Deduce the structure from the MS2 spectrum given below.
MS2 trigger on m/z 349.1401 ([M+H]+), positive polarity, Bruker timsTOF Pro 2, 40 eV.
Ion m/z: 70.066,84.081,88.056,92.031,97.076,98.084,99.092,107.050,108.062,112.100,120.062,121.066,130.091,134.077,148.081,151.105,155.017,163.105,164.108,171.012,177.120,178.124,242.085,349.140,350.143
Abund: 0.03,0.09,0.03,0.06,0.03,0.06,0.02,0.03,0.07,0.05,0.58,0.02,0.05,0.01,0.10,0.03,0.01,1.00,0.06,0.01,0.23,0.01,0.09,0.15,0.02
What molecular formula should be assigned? C15H22F2N2O3S. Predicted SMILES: COc1cccc(S(=O)(=O)CCN2CCN(CC(F)F)CC2)c1.
